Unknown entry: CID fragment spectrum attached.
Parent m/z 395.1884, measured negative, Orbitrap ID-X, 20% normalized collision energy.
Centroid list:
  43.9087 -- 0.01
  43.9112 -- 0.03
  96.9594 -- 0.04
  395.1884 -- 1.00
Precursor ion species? [M-H]-. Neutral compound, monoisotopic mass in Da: 396.1970. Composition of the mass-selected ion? C21H31O5S-. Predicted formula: C21H32O5S. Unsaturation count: 6. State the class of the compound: Sulfated steroids. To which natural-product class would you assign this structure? Terpenoids; Steroids; Pregnane steroids. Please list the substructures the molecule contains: ketone, sulfate ester, steroid-type tetracycle. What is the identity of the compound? pregnenolone sulfate. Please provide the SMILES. CC(=O)C1CCC2C3CC=C4CC(OS(=O)(=O)O)CCC4(C)C3CCC12C. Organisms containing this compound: Homo sapiens.
